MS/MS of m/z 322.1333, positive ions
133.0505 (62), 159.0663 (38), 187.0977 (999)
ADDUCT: [M+H]+
FORMULA: C14H19N5O2S
GROUPS: nitrile; sulfonamide; piperidine; pyrimidine
SMILES: CN(C1CCCN(c2nccc(C#N)n2)C1)S(=O)(=O)C1CC1
NAME: N-[1-(4-cyanopyrimidin-2-yl)piperidin-3-yl]-N-methylcyclopropanesulfonamide
INSTRUMENT: Orbitrap ID-X
COLLISION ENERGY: NCE 30
